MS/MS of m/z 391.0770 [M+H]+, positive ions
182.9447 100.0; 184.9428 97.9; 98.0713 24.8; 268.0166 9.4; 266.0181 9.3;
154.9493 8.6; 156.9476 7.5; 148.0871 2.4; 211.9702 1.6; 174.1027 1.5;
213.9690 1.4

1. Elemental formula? C17H19BrN4O2
2. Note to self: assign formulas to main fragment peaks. 266.0181 C12H13BrNO+, 182.9447 C7H4BrO+, 98.0713 C4H8N3+
3. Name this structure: 1-(4-bromobenzoyl)-N-(1-methyl-1H-pyrazol-3-yl)piperidine-4-carboxamide
4. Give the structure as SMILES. Cn1ccc(NC(=O)C2CCN(C(=O)c3ccc(Br)cc3)CC2)n1
5. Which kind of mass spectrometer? Bruker timsTOF Pro 2
6. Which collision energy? 40 eV
7. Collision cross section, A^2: 182.9
